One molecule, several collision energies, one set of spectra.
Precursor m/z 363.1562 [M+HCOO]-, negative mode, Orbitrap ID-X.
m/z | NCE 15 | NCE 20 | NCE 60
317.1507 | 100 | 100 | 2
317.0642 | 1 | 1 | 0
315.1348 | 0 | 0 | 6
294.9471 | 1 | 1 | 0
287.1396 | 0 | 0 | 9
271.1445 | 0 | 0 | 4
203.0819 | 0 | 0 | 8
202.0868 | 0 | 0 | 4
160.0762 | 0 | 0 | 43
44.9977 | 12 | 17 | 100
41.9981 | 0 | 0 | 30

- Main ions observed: 317.1507 C17H21N2O4-, 160.0762 C10H10NO-, 41.9981 CNO-
- Predicted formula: C17H22N2O4
- Structural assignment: O=C(NC1(CO)CCOCC1)c1cccc(N2CCCC2=O)c1
